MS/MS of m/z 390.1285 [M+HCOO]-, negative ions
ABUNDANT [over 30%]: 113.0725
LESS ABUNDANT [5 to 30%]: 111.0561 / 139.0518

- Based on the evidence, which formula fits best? C15H18F3N3O3
- Molecular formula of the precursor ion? C16H19F3N3O5-
- SMILES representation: COc1ccc(CNC(=O)NCC(=O)NC2CC2)c(C(F)(F)F)c1
- Instrument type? Bruker timsTOF Pro 2
- Collision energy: 40 eV
- Collision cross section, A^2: 187.5
